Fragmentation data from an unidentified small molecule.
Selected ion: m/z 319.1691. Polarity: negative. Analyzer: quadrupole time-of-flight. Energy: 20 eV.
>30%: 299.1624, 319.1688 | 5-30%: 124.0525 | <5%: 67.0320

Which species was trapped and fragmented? [M-H]-. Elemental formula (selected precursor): C15H20FN6O-. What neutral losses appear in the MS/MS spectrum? FH (hydrogen fluoride) to 299.1624. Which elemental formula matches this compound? C15H21FN6O. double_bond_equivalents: 8. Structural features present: amide; tertiary amine; pyrrolidine; imidazole; pyrazole. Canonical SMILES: CN(CC1CC(F)CN1Cc1nccn1C)C(=O)c1cc[nH]n1.
